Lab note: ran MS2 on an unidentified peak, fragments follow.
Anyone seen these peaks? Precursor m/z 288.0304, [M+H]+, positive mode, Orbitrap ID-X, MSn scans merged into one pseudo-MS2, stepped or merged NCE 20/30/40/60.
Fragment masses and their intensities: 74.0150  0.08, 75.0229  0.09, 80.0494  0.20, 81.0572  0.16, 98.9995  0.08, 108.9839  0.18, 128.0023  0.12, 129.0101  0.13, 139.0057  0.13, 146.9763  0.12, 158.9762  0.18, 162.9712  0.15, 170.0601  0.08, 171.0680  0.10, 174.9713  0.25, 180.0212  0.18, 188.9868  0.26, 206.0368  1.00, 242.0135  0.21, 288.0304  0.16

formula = C11H11Cl2N3O2
smiles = OCc1cn(CCOc2c(Cl)cccc2Cl)nn1
